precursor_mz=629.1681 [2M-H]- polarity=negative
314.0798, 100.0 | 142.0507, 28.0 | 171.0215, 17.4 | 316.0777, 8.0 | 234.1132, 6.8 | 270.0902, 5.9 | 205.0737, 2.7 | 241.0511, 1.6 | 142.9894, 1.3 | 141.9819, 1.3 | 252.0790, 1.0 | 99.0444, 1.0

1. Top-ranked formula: C14H18ClNO5
2. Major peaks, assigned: 314.0798 C14H17ClNO5-; 270.0902 C13H17ClNO3-; 234.1132 C13H16NO3-; 171.0215 C8H8ClO2-; 142.0507 C6H8NO3-
3. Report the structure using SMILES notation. CCOc1cc(C(=O)NC(C(=O)O)C(C)C)cc(Cl)c1O
4. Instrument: Bruker timsTOF Pro 2
5. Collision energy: 40 eV
6. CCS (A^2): 239.6
